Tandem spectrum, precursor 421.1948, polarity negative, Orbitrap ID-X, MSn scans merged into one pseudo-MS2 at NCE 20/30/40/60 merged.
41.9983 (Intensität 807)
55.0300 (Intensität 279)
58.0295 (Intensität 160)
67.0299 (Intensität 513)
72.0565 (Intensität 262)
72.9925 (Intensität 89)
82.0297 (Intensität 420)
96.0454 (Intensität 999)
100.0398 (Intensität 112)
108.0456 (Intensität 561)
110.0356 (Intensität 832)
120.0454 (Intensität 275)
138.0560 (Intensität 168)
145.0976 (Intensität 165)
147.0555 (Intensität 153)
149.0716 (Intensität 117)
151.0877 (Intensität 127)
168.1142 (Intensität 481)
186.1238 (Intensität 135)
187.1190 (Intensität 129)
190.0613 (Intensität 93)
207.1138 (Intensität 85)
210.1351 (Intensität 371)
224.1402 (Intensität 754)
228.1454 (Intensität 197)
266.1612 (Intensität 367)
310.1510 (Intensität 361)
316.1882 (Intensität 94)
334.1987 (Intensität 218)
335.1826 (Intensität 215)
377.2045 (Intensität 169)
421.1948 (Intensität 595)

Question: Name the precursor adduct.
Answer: [M-H]-
Question: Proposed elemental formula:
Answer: C17H26N8O5
Question: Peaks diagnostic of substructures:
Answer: 41.9983 = cyanate
Question: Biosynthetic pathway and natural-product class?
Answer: Carbohydrates > Nucleosides
Question: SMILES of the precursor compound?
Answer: CN(CCC(N)CC(=O)NC1C=CC(n2ccc(N)nc2=O)OC1C(=O)O)C(=N)N
Question: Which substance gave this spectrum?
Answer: Blasticidin S
Question: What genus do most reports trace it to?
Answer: Streptomyces
